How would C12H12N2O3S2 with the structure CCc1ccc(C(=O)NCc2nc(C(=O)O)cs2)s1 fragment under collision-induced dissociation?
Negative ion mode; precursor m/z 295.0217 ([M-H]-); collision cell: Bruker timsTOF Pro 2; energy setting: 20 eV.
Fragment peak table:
m/z 71.9899, 11; 112.0101, 4; 178.0338, 8; 210.0045, 31; 217.0447, 3; 251.0311, 100.
